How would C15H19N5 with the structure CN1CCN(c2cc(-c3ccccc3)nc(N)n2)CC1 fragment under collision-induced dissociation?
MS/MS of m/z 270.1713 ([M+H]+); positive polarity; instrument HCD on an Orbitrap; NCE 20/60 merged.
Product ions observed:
**tall (>30%)** 213.114 [C12H13N4+] 270.171 [C15H20N5+]
**medium (5-30%)** 58.065 [C3H8N+] 135.066 [C6H7N4+] 172.087 [C10H10N3+] 233.165 239.130 [C14H15N4+]
